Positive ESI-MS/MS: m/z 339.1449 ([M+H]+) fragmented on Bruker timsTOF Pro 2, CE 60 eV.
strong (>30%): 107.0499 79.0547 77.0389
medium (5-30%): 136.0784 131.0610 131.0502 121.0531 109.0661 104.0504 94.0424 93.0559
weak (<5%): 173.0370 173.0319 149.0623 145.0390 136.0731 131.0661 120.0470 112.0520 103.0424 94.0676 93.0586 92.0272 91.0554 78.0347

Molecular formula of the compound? C18H18N4O3
Seeing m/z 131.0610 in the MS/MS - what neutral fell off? C10H12N2O3
Informative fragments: 91.0554 = benzyl/tropylium, 77.0389 = phenyl
In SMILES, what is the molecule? N(C(=O)Nc1ccccc1)C(c1noc(C)n1)c1ccccc1OC
